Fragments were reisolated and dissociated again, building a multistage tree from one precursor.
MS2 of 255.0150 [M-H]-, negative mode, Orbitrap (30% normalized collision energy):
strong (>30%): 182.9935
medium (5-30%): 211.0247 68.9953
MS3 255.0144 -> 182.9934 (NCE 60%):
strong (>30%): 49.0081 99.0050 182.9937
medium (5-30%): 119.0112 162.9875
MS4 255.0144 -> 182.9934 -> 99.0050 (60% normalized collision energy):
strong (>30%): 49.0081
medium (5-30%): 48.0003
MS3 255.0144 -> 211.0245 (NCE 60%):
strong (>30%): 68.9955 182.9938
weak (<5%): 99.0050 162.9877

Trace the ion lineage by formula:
C8H7ClF3N2O2- -(C3H4O2)-> C5H3ClF3N2-
C8H7ClF3N2O2- -(CO2)-> C7H7ClF3N2-
{"formula": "C8H8ClF3N2O2", "smiles": "Cc1c(Cl)c(C(F)(F)F)nn1C(C)C(=O)O"}
